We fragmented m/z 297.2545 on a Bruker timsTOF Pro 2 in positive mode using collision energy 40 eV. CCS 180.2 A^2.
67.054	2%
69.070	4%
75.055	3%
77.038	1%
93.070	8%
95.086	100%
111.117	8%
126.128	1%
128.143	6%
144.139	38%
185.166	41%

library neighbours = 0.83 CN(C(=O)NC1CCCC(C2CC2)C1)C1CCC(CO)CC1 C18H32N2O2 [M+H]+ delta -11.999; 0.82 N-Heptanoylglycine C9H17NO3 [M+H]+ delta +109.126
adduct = [M+H]+
neutral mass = 296.2464
formula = C17H32N2O2
fragments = 185.166 C10H21N2O+, 144.139 C8H18NO+, 95.086 C7H11+
groups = alcohol, urea
smiles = C1CCCCC(CNC(=O)N(C)C2CCC(CO)CC2)C1
